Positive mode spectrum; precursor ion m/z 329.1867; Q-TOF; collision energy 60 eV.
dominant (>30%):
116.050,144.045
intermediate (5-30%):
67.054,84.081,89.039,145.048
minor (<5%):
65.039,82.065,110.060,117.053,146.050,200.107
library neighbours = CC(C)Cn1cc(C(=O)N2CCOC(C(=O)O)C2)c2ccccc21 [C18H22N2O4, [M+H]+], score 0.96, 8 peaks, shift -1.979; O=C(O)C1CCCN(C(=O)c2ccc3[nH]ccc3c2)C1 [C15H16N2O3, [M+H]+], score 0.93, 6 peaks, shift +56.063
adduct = [M+H]+
neutral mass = 328.1787
formula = C19H24N2O3
fragments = 200.107 C13H14NO+, 144.045 C9H6NO+, 116.050 C8H6N+, 110.060 C6H8NO+, 84.081 C5H10N+, 67.054 C5H7+
smiles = CC(C)Cn1cc(C(=O)N2CCC(C(=O)O)CC2)c2ccccc21
name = 1-[1-(2-methylpropyl)-1H-indole-3-carbonyl]piperidine-4-carboxylic acid
